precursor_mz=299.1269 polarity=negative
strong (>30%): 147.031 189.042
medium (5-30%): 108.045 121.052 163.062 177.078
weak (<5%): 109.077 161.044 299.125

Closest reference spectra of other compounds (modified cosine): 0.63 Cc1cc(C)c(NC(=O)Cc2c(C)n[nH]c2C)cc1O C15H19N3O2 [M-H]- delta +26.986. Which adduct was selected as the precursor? [M-H]-. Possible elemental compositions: C12H25ClO6 (+0.7 ppm), C14H16N6O2 (+2.3 ppm), C18H20O4 (-6.6 ppm), C7H21FN8S2 (+9.0 ppm), C13H23F3O2S (-9.7 ppm); 39 CHNOPSFCl formulas within 10 ppm. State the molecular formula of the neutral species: C14H16N6O2. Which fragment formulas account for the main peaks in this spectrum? 189.042 C8H5N4O2-, 163.062 C7H7N4O-, 147.031 C6H3N4O-. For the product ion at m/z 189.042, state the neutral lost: C6H10N2. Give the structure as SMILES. Cc1ccc(-c2nnc(NC(=O)c3c(C)nn(C)c3C)[nH]2)o1. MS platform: Bruker timsTOF Pro 2. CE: 40 eV. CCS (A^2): 179.8.
